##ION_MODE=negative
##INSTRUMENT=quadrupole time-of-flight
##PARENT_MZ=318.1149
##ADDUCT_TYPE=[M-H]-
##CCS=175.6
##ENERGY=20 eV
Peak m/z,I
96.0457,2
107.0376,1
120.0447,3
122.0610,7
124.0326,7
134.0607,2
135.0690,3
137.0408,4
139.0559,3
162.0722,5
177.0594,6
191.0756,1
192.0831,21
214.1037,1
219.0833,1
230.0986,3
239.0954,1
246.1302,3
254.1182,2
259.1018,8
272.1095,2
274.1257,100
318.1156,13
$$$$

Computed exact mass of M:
319.1220
Molecular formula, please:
C17H18FNO4
Identify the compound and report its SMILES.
COc1ccc(C2CCCN2Cc2ccoc2C(=O)O)cc1F
